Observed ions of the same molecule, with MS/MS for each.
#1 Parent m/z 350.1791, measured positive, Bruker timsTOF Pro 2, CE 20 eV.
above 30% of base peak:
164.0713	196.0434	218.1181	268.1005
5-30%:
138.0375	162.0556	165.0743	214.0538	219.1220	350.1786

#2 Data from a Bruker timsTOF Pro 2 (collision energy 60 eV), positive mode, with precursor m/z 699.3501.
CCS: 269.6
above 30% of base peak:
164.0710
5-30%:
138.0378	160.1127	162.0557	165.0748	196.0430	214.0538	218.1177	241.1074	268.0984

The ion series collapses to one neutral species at 349.1718 from 350.1791 as [M+H]+, 349.1714 from 699.3501 as [2M+H]+.
Formula	C19H27NO3S
Fragments	from the [2M+H]+ precursor, 218.1177 C13H16NO2+, 196.0430 C9H10NO2S+, 164.0710 C9H10NO2+, 162.0557 C9H8NO2+, 138.0378 C7H8NS+
Smiles	O=C(COCC1CC1)Nc1cccc(CS(=O)C2CCCCC2)c1
